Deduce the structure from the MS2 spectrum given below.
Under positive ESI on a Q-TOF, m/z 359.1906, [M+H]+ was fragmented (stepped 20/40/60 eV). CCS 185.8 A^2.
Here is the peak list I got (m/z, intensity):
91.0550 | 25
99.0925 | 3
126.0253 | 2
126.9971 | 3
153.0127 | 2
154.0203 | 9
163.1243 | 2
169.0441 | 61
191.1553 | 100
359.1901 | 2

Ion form [M+H]+; neutral M computed as 359.1906 - 1.0073 = 358.1833.
We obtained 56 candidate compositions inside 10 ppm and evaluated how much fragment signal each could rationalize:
C16H27FN4O2S -1.5 ppm, 100%
C19H26N4OS +1.7 ppm, 100%
C17H31N2O2PS -3.0 ppm, 100%
Parsimony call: C19H26N4OS (+1.7 ppm, RDBE 9) beats C16H27FN4O2S, which covers the fragments equally but needs more heteroatom kinds.
Main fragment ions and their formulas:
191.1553 C12H19N2+, loss of C7H8N2OS
169.0441 C7H9N2OS+, loss of C12H18N2
154.0203 C6H6N2OS+, loss of C13H21N2
126.9971 C4H3N2OS+, loss of C15H24N2
91.0550 C7H7+, loss of C12H20N4OS; benzyl/tropylium
Substructures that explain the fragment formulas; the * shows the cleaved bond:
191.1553 *N1CCCN(Cc2ccccc2)CC1
169.0441 *C(=O)Nc1ncc(C(C)C)s1
126.9971 *C(=O)Nc1ncc(*)s1
91.0550 *Cc1ccccc1
All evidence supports C19H26N4OS with the connectivity CC(C)c1cnc(NC(=O)N2CCCN(Cc3ccccc3)CC2)s1.
